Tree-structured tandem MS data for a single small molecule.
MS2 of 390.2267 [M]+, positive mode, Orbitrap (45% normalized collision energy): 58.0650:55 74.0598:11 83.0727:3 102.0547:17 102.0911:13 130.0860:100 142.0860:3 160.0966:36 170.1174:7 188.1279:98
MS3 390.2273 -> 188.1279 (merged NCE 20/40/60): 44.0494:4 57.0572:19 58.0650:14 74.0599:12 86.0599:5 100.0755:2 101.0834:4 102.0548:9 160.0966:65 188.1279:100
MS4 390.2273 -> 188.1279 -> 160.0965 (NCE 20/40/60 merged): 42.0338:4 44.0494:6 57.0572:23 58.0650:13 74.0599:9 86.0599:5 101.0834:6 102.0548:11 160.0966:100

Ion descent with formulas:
C22H32NO5+ -(C13H14O2)-> C9H18NO3+ -(C2H4)-> C7H14NO3+
So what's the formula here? C22H32NO5+
Top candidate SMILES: OC(C(=O)OC1CC[N+](C)(CC(=O)OCC)C1)(c1ccccc1)C1CCCC1
State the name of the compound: Sofpironium
